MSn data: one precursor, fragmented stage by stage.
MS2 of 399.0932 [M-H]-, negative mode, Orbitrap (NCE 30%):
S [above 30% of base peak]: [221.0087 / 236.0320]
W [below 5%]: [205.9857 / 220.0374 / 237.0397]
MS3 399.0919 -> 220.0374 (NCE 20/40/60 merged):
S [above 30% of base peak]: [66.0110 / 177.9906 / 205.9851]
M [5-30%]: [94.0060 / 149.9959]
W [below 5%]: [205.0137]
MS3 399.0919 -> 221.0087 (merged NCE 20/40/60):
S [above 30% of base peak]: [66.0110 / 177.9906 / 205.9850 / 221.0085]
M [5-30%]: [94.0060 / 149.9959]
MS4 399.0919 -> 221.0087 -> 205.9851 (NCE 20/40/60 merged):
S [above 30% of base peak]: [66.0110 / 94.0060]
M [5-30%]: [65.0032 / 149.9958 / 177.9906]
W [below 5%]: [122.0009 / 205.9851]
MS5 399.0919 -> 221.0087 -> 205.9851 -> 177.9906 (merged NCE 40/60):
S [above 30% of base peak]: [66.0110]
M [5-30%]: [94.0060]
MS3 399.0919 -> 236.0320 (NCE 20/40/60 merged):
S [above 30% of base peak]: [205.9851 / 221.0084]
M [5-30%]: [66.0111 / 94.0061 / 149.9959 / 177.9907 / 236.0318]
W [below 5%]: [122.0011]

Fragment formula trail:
C17H19O11- -(C6H11O6)-> C11H8O5-
C17H19O11- -(C7H14O5)-> C10H5O6- -(CH3)-> C9H2O6- -(CO)-> C8H2O5-
C17H19O11- -(C6H11O5)-> C11H8O6-
Question: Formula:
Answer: C17H20O11
Question: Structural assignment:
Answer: COc1c(OC2OC(CO)C(O)C(O)C2O)c(OC)c2oc(=O)ccc2c1O
Question: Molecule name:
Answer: 5-Hydroxyisofraxidin 7-beta-D-Glucoside
